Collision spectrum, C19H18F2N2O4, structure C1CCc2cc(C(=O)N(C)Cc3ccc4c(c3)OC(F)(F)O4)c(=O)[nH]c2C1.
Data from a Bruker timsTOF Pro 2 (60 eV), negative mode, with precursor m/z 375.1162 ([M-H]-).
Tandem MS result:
148.077;100 "C9H10NO-"
205.099;66 "C11H13N2O2-"
248.096;32
120.045;21 "C7H6NO-"
90.035;15 "C6H4N-"
265.098;15 "C16H13N2O2-"
234.092;15
147.068;9
118.029;8 "C7H4NO-"
146.061;8 "C9H8NO-"
233.083;8
237.103;7 "C15H13N2O-"
91.044;6
144.046;6 "C9H6NO-"
89.027;4 "C6H3N-"
132.046;4 "C8H6NO-"
Ion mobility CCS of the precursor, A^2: 191.7
